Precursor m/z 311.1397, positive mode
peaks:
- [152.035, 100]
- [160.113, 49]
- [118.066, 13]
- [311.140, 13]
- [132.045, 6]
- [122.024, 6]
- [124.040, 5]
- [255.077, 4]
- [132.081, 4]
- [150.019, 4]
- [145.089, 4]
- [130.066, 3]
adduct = [M+H]+
formula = C18H18N2O3
fragments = 160.113 C11H14N+, 152.035 C7H6NO3+, 132.045 C8H6NO+, 122.024 C6H4NO2+, 118.066 C8H8N+
smiles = O=C(O)c1cncc(C(=O)N2CCCCCc3ccccc32)c1
instrument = Bruker timsTOF Pro 2
collision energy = 40 eV
ccs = 174.1
